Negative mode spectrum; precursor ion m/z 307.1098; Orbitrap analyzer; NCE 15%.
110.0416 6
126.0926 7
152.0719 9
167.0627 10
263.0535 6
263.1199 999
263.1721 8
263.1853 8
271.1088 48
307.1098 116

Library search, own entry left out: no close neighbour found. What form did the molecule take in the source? [M-H]-. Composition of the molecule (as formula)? C15H17FN2O4. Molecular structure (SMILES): O=C(CN1CCCCCC1=O)Nc1ccc(F)c(C(=O)O)c1. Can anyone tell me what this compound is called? 2-fluoro-5-[2-(2-oxoazepan-1-yl)acetamido]benzoic acid.
